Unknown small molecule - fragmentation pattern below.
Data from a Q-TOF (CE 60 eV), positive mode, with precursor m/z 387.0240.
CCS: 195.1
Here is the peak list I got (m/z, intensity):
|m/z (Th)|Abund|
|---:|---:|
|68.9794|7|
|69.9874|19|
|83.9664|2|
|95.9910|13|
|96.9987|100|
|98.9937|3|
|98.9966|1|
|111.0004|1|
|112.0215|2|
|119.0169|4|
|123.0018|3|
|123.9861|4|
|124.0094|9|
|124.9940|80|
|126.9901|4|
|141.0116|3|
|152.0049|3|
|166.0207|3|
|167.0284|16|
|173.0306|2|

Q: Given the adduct [M+H]+, what is the neutral mass? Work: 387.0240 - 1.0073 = 386.0167 Da.
formula_candidates=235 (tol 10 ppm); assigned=C15H15ClN2O4S2; error=+1.4 ppm; rdbe=9
Main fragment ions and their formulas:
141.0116 C5H5N2OS+, loss of C10H11ClO3S
124.0094 C5H4N2S+, loss of C10H12ClO4S
123.9861 C5H2NOS+, loss of C10H14ClNO3S
119.0169 C4H7O2S+, loss of C11H9ClN2O2S
96.9987 C4H3NS+, loss of C11H13ClNO4S
95.9910 C4H2NS+, loss of C11H14ClNO4S
68.9794 C3HS+, loss of C12H15ClN2O4S
Substructures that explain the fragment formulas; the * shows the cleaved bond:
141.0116 *Cc1nc(C(=O)N*)cs1
123.9861 *Cc1nc(C(*)=O)cs1
119.0169 *C1CCS(=O)(=O)C1
96.9987 *Cc1nc(*)cs1
ID: O=C(NC1CCS(=O)(=O)C1)c1csc(COc2ccc(Cl)cc2)n1  FORMULA: C15H15ClN2O4S2
